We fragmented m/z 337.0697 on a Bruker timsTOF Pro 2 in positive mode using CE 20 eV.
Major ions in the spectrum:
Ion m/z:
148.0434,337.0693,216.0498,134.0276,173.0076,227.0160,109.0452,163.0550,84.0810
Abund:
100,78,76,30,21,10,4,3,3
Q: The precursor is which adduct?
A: [M+H]+
Q: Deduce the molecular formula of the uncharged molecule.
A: C12H17FN2O4S2
Q: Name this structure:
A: N-[2-(1,1-dioxo-1lambda6,2-thiazolidin-2-yl)ethyl]-2-fluoro-6-methylbenzene-1-sulfonamide
Q: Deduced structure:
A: c1(S(=O)(=O)NCCN2CCCS2(=O)=O)c(C)cccc1F
